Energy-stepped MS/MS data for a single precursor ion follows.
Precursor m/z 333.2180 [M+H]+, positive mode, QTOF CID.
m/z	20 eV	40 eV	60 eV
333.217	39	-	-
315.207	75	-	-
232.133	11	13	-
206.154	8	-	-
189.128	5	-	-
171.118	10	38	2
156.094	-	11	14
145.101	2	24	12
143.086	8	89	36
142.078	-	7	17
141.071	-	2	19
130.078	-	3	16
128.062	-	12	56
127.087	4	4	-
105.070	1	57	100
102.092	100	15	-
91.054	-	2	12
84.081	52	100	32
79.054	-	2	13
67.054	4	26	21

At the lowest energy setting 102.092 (C5H12NO+) is the base peak; at the highest, 105.070 (C8H9+) is.
Question: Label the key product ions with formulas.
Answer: 315.207 C19H27N2O2+, 232.133 C14H18NO2+, 171.118 C13H15+, 156.094 C12H12+, 145.101 C11H13+, 143.086 C11H11+, 142.078 C11H10+, 141.071 C11H9+
Question: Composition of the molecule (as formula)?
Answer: C19H28N2O3
Question: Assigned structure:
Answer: Cc1ccc(C2(CNC(=O)NCC3(O)CCC3)CCOCC2)cc1
